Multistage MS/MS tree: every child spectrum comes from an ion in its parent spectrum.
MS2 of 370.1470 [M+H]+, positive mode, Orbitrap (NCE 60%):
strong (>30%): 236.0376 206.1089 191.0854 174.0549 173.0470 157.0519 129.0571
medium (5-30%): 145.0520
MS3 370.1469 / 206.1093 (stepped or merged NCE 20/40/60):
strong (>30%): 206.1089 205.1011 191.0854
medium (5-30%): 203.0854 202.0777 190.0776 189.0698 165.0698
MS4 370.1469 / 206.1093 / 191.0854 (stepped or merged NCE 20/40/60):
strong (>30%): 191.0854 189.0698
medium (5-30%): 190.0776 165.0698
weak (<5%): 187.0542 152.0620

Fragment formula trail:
C21H24NO3S+, minus C5H10NO3S gives C16H14+, minus CH3 gives C15H11+
Formula	C21H23NO3S
Name	Imrecoxib
Smiles	CCCN1CC(c2ccc(S(C)(=O)=O)cc2)=C(c2ccc(C)cc2)C1=O
